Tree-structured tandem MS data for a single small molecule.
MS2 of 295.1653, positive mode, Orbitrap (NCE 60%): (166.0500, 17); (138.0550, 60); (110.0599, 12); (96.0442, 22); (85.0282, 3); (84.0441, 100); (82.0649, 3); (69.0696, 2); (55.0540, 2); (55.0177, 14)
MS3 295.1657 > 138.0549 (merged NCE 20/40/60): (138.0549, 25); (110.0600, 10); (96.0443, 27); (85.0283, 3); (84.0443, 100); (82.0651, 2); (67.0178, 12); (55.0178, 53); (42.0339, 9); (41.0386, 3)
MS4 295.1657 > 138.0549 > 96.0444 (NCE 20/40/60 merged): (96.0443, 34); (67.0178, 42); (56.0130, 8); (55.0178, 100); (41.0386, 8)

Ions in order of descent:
C15H23N2O4+ -(C8H15NO2)-> C7H8NO2+ -(C2H2O)-> C5H6NO+
Adduct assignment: [M+H]+
Identify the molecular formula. C15H22N2O4
Structure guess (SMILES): C(=O)(Cn1c(C)cc(O)cc1=O)NC1(CC)CCOCC1
Identify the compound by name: N-(4-ethyloxan-4-yl)-2-(4-hydroxy-6-methyl-2-oxo-1,2-dihydropyridin-1-yl)acetamide
